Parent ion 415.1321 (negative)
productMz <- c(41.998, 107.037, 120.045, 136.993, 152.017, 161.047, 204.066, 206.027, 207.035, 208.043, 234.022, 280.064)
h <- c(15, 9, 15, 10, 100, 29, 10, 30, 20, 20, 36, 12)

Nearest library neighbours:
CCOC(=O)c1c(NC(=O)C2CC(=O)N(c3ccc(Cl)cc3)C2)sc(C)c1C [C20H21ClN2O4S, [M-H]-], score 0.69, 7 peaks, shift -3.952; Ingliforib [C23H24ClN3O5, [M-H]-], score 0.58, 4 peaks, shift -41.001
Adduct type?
[M-H]-
Give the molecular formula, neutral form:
C21H24N2O5S
MS2 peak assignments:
280.064 C13H14NO4S-, 234.022 C11H8NO3S-, 208.043 C10H10NO2S-, 206.027 C10H8NO2S-, 161.047 C9H7NO2-, 152.017 C7H6NOS-, 120.045 C7H6NO-, 41.998 CNO-
Putative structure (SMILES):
CCOC(=O)c1cc(CC)sc1NC(=O)C1CC(=O)N(c2ccc(OC)cc2)C1
MS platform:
Orbitrap ID-X
Energy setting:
NCE 60
